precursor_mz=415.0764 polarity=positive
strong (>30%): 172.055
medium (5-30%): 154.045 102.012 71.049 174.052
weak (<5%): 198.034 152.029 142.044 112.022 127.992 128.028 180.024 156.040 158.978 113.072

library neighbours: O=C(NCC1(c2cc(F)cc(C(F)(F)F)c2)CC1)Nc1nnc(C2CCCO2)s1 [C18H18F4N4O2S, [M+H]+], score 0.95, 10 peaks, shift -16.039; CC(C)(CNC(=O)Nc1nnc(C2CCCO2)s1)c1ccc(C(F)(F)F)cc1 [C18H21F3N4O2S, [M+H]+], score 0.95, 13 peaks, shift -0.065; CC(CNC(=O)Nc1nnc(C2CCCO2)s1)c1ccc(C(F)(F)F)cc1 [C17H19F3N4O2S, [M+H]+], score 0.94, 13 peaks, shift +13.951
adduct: [M+H]+
candidate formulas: C17H20Cl2N4O2S (+1.7 ppm), C12H19FN4O7S2 (+2.9 ppm), C13H16ClN8O4P (-7.1 ppm); 285 CHNOPSFCl formulas within 10 ppm
formula: C17H20Cl2N4O2S
precursor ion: C17H21Cl2N4O2S+
fragments: 152.029 C6H6N3S+, 102.012 C2H4N3S+, 71.049 C4H7O+
smiles: N(C(=O)NCC(C)(C)c1ccc(Cl)c(Cl)c1)c1nnc(C2CCCO2)s1
instrument: Bruker timsTOF Pro 2
collision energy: 40 eV
ccs: 186.6
